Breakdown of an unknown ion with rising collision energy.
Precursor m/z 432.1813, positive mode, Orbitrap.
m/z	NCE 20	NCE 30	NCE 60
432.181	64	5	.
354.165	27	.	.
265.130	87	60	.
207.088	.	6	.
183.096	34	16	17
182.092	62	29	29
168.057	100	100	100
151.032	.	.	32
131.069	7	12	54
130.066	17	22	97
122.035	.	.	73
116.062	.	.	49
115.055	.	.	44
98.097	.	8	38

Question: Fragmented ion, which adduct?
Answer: [M+H-H2O]+
Question: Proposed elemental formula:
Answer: C21H28ClN5O4
Question: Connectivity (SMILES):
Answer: CC1CN(C(=O)Cn2cc(NC(=O)NCC(C)(O)c3cccc(Cl)c3)cn2)CC(C)O1
